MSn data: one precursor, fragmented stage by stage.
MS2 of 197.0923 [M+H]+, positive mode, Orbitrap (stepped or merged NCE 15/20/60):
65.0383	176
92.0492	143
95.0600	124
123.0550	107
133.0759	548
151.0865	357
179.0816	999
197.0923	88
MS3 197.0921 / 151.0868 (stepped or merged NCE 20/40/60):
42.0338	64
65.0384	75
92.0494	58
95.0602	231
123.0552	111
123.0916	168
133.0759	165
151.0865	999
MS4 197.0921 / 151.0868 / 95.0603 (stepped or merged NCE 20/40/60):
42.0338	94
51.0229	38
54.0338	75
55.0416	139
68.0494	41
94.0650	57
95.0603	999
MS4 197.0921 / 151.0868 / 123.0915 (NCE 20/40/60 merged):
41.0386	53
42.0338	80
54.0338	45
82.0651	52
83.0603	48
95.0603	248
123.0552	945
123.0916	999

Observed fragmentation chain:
C9H13N2O3+, minus CH2O2 gives C8H11N2O+, minus C3H4O gives C5H7N2+
C9H13N2O3+, minus CH2O2 gives C8H11N2O+, minus CO gives C7H11N2+
FORMULA	C9H12N2O3
NAME	1-methyl-3-(oxolan-3-yl)-1H-pyrazole-4-carboxylic acid
SMILES	Cn1cc(C(=O)O)c(C2CCOC2)n1
